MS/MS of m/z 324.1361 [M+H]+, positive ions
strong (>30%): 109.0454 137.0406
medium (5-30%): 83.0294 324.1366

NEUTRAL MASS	323.1281
CANDIDATE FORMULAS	C15H24ClF2NS (+0.7 ppm), C15H18FN3O4 (+2.1 ppm), C13H23FNO5P (-3.0 ppm), C15H19ClFN5 (-7.7 ppm), C13H17F4N3O2 (+9.7 ppm); 42 CHNOPSFCl formulas within 10 ppm
FORMULA	C15H18FN3O4
NAME	rac-N'-[(3R,4R)-1-(4-fluoro-3-methylbenzoyl)-4-methoxypyrrolidin-3-yl]ethanediamide
SMILES	COC1CN(C(=O)c2ccc(F)c(C)c2)CC1NC(=O)C(N)=O
INSTRUMENT	Bruker timsTOF Pro 2
COLLISION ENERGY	stepped 20/40/60 eV
CCS	175.5
